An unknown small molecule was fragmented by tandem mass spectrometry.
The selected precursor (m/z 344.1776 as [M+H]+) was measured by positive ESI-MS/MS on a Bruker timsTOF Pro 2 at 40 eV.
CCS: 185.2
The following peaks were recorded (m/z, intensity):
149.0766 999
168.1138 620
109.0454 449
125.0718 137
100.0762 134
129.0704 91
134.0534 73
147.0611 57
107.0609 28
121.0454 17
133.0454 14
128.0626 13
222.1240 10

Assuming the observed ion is [M+H]+, M is 344.1776 - 1.0073 = 343.1703 Da.
Exam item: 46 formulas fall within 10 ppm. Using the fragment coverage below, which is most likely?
C16H23F2N3O3 -1.2 ppm, 100%
C19H22FN3O2 +2.1 ppm, 100%
C12H19F2N9O +6.6 ppm, 100%
C16H26FN3O2S -7.7 ppm, 100%
Fragments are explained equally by C19H22FN3O2 and C16H23F2N3O3; identified formula C19H22FN3O2 (+2.1 ppm, RDBE 10).
Formulas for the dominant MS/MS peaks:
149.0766 C10H10F+, loss of C9H13N3O2
147.0611 C10H8F+, loss of C9H15N3O2
134.0534 C9H7F+, loss of C10H16N3O2
129.0704 C10H9+, loss of C9H14FN3O2
109.0454 C7H6F+, loss of C12H17N3O2; fluorobenzyl
100.0762 C5H10NO+, loss of C14H13FN2O; methylene-morpholinium
Matched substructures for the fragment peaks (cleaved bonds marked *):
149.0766 *C1CC(c2cccc(F)c2)C1
147.0611 *C1CC(c2cccc(F)c2)C1
134.0534 *CC(C*)c1cccc(F)c1
129.0704 *c1cccc(C2CC(*)C2)c1
The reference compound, O=C(C1CC(c2cccc(F)c2)C1)N1CCOC(Cn2cccn2)C1, has the formula C19H22FN3O2.
